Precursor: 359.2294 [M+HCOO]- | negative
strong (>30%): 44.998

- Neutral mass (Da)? 314.2318
- Candidate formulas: C15H30N4O3 (-1.9 ppm)
- What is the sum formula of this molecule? C15H30N4O3
- Proposed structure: O(C)CCNC(=O)NCC1CCN(C(=O)NC(C)(C)C)CC1
- Which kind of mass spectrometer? Orbitrap ID-X
- Collision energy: NCE 20
